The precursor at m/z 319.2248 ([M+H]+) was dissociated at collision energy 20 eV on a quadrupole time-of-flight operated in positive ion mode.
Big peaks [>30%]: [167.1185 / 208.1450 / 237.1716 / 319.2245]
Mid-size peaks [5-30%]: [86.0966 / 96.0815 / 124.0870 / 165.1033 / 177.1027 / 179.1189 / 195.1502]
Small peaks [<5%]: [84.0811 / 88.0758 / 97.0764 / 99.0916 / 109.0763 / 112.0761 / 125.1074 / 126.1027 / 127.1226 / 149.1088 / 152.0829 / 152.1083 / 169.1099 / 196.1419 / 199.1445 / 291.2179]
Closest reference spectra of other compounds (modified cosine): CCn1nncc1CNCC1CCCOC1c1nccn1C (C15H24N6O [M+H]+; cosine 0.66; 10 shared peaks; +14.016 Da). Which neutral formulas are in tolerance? C13H27FN6O2 (-1.3 ppm), C16H26N6O (+2.2 ppm), C16H34N2S2 (+3.7 ppm), C18H32F2S (-5.5 ppm), C20H30O3 (-6.2 ppm); 14 CHNOPSFCl formulas within 10 ppm. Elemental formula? C16H26N6O. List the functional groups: secondary amine, imidazole. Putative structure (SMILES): CCn1ccnc1C1OCCC1CNCc1c(C)nnn1CC.
